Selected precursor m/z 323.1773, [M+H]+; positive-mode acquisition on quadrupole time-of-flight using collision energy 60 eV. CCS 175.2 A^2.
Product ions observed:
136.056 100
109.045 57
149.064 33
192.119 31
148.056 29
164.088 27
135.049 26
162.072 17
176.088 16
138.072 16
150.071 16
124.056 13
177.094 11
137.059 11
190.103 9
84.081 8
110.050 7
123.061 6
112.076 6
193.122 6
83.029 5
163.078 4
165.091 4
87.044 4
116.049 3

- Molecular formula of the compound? C17H23FN2O3
- Top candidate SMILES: Cc1cc(F)ccc1N1CCCC(NC(=O)C2COCCO2)C1
- Exam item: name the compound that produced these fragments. N-[1-(4-fluoro-2-methylphenyl)piperidin-3-yl]-1,4-dioxane-2-carboxamide
